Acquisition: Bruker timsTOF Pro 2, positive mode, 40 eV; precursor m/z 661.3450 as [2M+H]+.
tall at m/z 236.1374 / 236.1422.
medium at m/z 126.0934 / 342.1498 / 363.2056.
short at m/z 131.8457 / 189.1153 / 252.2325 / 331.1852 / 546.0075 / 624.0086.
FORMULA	C17H22N4O3
GROUPS	amide; methoxy; pyridine; pyrrolidine; pyrazole
NAME	3-{[(2S,4R)-1-(3-ethyl-1H-pyrazole-5-carbonyl)-4-methoxypyrrolidin-2-yl]methoxy}pyridine
SMILES	CCc1cc(C(=O)N2CC(OC)CC2COc2cccnc2)[nH]n1
